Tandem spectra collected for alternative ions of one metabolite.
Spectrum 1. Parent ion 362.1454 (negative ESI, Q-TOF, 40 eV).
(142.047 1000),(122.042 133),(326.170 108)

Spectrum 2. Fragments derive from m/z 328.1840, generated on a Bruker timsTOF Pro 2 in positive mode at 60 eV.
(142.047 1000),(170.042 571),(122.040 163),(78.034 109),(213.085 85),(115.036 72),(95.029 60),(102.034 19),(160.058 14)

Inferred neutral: 327.1760 from 362.1454 as [M+Cl]-; 327.1767 from 328.1840 as [M+H]+
1. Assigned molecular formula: C16H23F2N3O2
2. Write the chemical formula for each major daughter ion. from the [M+H]+ precursor, 213.085 C10H11F2N2O+, 170.042 C8H6F2NO+, 142.047 C7H6F2N+, 122.040 C7H5FN+, 78.034 C5H4N+
3. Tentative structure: CCC1CN(CCNC(=O)c2ccc(C(C)(F)F)nc2)CCO1
